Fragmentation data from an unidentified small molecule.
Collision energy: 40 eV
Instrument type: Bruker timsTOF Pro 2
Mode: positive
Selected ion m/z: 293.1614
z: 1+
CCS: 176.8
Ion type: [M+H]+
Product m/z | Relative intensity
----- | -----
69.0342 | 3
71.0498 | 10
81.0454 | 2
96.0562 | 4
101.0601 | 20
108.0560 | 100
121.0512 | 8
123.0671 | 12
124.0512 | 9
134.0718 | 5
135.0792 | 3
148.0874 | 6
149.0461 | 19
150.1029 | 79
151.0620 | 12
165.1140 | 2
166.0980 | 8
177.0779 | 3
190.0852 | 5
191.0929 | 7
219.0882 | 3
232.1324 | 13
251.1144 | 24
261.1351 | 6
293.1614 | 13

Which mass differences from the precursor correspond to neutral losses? C3H6 (propene) to 251.1144. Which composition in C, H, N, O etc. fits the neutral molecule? C14H20N4O3. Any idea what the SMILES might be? COC1(c2nc(-c3cn(C)nc3C(C)C)no2)CCOC1.
